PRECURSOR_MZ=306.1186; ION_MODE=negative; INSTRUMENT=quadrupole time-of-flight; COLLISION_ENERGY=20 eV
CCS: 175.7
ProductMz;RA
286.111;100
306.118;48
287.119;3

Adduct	[M-H]-
Fragments	286.111 C11H14F2N5O2-
Neutral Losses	FH (hydrogen fluoride) to 286.111
Formula	C11H16F3N5O2
Rdbe	5
Smiles	COC1CN(C(=O)N(C)CC(F)(F)F)CC1c1c[nH]nn1
Name	rac-(3R,4R)-3-methoxy-N-methyl-4-(1H-1,2,3-triazol-4-yl)-N-(2,2,2-trifluoroethyl)pyrrolidine-1-carboxamide
